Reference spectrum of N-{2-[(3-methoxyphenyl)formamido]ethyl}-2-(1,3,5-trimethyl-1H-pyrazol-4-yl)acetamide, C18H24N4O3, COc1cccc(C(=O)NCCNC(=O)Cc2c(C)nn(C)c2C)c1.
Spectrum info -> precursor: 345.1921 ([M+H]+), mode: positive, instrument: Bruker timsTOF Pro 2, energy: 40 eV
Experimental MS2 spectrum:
big peaks:
123.0923 [C7H11N2+], 135.0448 [C8H7O2+]
mid-size peaks:
178.0870 [C10H12NO2+], 107.0500 [C7H7O+], 151.0874 [C8H11N2O+], 77.0397 [C6H5+]
small peaks:
194.1288 [C10H16N3O+], 193.1455 [C10H17N4+]
